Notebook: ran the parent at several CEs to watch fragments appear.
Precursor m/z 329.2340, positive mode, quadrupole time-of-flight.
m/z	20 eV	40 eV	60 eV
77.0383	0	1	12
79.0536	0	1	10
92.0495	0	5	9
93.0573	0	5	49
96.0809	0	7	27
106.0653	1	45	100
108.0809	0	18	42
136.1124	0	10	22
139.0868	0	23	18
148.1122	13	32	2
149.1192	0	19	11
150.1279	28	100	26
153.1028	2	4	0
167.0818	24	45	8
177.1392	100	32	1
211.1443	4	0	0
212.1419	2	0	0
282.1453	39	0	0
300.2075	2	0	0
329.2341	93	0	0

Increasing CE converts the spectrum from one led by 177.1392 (C11H17N2+) to one led by 106.0653 (C7H8N+).
What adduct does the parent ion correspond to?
[M+H]+
Assign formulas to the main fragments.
177.1392 C11H17N2+, 150.1279 C10H16N+, 149.1192 C10H15N+, 148.1122 C10H14N+, 139.0868 C7H11N2O+, 136.1124 C9H14N+, 108.0809 C7H10N+, 106.0653 C7H8N+
Which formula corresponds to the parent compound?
C19H28N4O
Output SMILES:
CC(C)Cc1ccc(CNCC2CCCOC2c2cn[nH]c2)cn1
